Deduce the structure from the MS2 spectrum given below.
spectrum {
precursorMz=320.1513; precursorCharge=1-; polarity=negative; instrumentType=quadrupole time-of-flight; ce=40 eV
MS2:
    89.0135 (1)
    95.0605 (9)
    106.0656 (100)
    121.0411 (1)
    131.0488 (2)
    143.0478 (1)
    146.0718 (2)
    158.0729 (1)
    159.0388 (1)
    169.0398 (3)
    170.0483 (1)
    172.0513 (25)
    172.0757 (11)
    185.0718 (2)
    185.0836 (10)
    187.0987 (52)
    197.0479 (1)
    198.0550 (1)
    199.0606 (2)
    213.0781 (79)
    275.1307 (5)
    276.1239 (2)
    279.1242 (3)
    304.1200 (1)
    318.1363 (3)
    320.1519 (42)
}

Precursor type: [M-H]-
Which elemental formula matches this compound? C18H19N5O
What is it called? N-[6-(3,5-dimethyl-1H-pyrazol-1-yl)pyridin-3-yl]-2,6-dimethylpyridine-3-carboxamide
Assigned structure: c1(C)nc(C)ccc1C(=O)Nc1ccc(-n2nc(C)cc2C)nc1
